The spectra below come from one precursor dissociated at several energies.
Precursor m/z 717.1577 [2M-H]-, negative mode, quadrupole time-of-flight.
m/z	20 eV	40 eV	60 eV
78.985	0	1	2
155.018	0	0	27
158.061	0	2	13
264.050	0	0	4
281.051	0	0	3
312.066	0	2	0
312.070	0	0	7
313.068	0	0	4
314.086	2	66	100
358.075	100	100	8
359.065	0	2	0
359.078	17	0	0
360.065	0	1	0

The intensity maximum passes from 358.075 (C18H16NO5S-) at low energy to 314.086 (C17H16NO3S-) at high energy.
FORMULA: C18H17NO5S
NAME: 2-(3-methanesulfonylbenzoyl)-1,2,3,4-tetrahydroisoquinoline-3-carboxylic acid
SMILES: CS(=O)(=O)c1cccc(C(=O)N2Cc3ccccc3CC2C(=O)O)c1
